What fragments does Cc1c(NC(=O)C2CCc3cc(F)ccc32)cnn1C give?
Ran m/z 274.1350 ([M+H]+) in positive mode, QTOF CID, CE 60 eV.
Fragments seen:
```text
• 83.0295; 4.5
• 89.0394; 2.4
• 95.0606; 5.6
• 109.0451; 55.7
• 110.0718; 3.9
• 115.0545; 100.0
• 133.0452; 58.1
• 135.0607; 69.1
```
CCS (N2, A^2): 168.0
